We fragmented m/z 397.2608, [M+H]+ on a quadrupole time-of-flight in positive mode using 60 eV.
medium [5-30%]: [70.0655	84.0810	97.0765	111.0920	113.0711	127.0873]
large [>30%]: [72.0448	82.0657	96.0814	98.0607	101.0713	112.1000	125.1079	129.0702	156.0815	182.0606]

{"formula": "C23H32N4O2", "smiles": "CC(C)(C)NC(=O)CN1CCCN(CC(=O)Nc2cccc3ccccc23)CC1"}
